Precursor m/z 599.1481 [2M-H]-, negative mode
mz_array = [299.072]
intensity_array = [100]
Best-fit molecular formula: C12H16N2O5S. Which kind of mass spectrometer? Bruker timsTOF Pro 2. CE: 20 eV. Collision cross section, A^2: 221.5.
